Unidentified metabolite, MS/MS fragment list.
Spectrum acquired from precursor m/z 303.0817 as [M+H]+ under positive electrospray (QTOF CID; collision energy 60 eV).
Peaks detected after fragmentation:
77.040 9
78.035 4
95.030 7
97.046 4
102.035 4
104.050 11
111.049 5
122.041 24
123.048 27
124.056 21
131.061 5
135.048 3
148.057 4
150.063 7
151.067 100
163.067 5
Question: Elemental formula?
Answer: C12H15FN2O4S
Question: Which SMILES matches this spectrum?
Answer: COC(=O)CNc1cc(N2CCCS2(=O)=O)ccc1F
